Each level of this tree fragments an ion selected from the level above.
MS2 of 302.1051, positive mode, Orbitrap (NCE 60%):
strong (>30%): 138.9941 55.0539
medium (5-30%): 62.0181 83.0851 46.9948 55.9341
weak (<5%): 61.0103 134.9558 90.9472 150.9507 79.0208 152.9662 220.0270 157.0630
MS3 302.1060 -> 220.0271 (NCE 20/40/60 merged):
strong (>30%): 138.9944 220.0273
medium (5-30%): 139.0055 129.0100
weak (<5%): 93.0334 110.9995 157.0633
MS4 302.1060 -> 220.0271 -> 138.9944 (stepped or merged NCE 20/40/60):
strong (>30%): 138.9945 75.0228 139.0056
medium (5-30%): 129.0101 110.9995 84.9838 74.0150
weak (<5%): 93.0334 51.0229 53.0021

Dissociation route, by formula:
C16H17ClN3O+ -(C6H10)-> C10H7ClN3O+
{"adduct": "[M+H]+", "formula": "C16H16ClN3O", "smiles": "N(c1oc(-c2ccccc2Cl)nc1C#N)C1CCCCC1", "name": "2-(2-chlorophenyl)-5-(cyclohexylamino)-1,3-oxazole-4-carbonitrile"}
